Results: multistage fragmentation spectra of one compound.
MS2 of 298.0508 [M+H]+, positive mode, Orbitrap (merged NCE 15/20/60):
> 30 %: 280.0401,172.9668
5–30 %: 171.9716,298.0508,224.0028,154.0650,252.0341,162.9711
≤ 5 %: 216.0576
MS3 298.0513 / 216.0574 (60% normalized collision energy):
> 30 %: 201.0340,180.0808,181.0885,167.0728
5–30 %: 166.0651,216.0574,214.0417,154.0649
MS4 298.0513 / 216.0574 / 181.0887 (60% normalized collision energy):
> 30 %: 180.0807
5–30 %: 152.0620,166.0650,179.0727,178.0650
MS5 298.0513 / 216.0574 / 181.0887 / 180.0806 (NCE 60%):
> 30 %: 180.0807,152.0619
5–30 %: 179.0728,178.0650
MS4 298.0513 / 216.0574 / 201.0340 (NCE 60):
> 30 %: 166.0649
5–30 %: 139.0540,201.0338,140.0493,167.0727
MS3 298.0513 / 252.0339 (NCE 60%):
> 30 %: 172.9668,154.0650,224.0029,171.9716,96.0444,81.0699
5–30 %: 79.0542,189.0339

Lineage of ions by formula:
C13H14Cl2N3O+, minus H2N2O gives C13H12Cl2N+
formula: C13H13Cl2N3O
smiles: OC1(Cc2cn(-c3ccc(Cl)c(Cl)c3)nn2)CCC1
